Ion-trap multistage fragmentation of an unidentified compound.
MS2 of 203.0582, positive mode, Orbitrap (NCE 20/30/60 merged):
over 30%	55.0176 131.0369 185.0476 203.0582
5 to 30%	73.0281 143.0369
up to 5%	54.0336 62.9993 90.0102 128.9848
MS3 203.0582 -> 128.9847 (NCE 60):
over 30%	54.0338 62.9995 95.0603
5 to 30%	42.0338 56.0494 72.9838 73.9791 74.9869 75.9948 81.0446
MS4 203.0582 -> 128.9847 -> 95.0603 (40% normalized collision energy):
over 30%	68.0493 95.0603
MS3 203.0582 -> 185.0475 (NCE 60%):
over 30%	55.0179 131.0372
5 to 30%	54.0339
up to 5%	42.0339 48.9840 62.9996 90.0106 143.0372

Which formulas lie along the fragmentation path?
C8H12ClN2O2+ -(H2O)-> C8H10ClN2O+
1. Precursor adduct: [M+H]+
2. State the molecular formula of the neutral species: C8H11ClN2O2
3. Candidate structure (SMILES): Cc1nn(CCC(=O)O)c(C)c1Cl
